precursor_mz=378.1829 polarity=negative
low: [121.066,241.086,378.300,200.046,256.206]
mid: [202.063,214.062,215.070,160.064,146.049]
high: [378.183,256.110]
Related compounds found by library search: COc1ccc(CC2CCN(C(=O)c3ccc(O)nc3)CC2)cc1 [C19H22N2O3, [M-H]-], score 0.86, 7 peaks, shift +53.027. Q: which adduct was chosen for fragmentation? [M-H]-. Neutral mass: 379.1896. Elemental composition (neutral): C22H25N3O3. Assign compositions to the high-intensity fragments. 256.110 C14H14N3O2-; 214.062 C11H8N3O2-; 202.063 C10H8N3O2-; 146.049 C8H6N2O-; 121.066 C8H9O-. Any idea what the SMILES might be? Cc1cccc(C)c1OC1CCN(C(=O)c2ccc3c(c2)[nH]c(=O)n3C)CC1. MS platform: Bruker timsTOF Pro 2. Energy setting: 20/40/60 eV combined. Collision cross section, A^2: 207.4.
